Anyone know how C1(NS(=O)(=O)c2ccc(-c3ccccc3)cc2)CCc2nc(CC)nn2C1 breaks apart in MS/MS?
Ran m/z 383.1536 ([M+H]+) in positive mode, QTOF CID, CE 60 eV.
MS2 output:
|| m/z || intensidade ||
|| 78.0341 || 8 ||
|| 95.0607 || 7 ||
|| 96.0575 || 9 ||
|| 111.0795 || 84 ||
|| 124.0875 || 74 ||
|| 135.0792 || 7 ||
|| 136.0869 || 7 ||
|| 137.0851 || 11 ||
|| 138.1030 || 36 ||
|| 148.0876 || 9 ||
|| 150.1029 || 24 ||
|| 151.0545 || 16 ||
|| 151.1008 || 8 ||
|| 152.0624 || 100 ||
|| 153.0701 || 97 ||
|| 165.1143 || 6 ||
|| 169.0650 || 6 ||
